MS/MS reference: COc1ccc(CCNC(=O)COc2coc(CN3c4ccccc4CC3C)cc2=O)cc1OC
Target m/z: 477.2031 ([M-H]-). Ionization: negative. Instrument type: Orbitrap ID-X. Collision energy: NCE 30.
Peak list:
medium, 5 to 30% | 94.0290 [C5H4NO-] / 137.0233 [C7H5O3-] / 137.0472 [C7H7NO2-]
strong, over 30% | 132.0807 [C9H10N-] / 269.1272
